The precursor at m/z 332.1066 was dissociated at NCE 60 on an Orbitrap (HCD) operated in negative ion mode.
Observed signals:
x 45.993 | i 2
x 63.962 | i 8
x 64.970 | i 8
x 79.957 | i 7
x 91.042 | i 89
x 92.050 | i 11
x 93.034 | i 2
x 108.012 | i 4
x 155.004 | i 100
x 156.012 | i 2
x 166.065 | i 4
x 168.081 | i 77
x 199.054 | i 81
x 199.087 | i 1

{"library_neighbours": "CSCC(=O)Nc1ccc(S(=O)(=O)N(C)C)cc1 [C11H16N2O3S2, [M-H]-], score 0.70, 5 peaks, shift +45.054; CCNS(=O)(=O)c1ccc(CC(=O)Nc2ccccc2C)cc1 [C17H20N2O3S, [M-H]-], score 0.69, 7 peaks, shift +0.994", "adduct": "[M-H]-", "neutral_mass": "333.1147", "formula": "C16H19N3O3S", "precursor_ion": "C16H18N3O3S-", "fragments": "199.054 C8H11N2O2S-; 155.004 C6H5NO2S-; 91.042 C6H5N-", "groups": "amide, aniline nitrogen, sulfonamide, benzene ring", "smiles": "CN(C)S(=O)(=O)N(CC(=O)Nc1ccccc1)c1ccccc1"}
